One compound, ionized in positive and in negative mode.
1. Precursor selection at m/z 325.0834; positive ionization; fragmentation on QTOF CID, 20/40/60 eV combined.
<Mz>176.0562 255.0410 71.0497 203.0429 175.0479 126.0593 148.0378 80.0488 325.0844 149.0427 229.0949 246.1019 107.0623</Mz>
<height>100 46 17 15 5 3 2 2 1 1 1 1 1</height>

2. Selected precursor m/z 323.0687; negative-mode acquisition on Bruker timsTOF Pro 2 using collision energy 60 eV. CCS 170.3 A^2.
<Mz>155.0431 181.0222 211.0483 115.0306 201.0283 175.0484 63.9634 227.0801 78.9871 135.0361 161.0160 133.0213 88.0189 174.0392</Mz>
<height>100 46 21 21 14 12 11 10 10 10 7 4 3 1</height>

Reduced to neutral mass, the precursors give 324.0761 from 325.0834 as [M+H]+, 324.0760 from 323.0687 as [M-H]-.
formula: C12H15F3N2O3S
fragments: from the [M-H]- precursor, 211.0483 C10H6F3N2-; 201.0283 C8H4F3N2O-; 181.0222 C8H3F2N2O-; 175.0484 C7H6F3N2-; 155.0431 C7H5F2N2-
smiles: CC(C)C(=O)Nc1cc(C(F)(F)F)ccc1NS(C)(=O)=O
